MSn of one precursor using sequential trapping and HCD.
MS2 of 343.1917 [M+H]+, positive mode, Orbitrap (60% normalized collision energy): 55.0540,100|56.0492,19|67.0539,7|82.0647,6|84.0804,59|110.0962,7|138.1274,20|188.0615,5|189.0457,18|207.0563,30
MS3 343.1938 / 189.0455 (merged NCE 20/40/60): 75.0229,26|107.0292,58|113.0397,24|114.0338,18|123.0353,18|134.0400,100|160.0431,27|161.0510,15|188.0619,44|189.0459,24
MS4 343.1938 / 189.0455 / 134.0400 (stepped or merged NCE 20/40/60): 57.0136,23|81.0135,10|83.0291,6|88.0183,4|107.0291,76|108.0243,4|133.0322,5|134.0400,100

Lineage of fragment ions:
C19H24FN4O+, minus C9H18N2 gives C10H6FN2O+, minus C2HNO gives C8H5FN+
Question: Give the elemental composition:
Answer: C19H23FN4O
Question: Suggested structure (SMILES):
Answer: O=C(NC1CCN(CC2CC2)CC1)c1ccn(-c2ccc(F)cc2)n1
